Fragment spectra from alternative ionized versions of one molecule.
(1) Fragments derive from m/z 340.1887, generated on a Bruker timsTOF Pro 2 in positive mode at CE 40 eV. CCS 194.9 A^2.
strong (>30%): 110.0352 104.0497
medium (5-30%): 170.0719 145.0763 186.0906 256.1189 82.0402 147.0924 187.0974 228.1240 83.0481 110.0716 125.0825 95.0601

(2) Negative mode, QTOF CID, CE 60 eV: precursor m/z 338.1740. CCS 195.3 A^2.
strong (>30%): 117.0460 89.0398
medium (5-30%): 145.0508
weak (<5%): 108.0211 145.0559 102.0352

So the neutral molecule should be 339.1814 from 340.1887 as [M+H]+, 339.1813 from 338.1740 as [M-H]-.
formula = C17H21N7O
fragments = from the [M-H]- precursor, 145.0508 C7H5N4-; 108.0211 C4H2N3O-
smiles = CC(C(=O)Nc1cnn(C(C)(C)C)c1)n1nnc(-c2ccccc2)n1
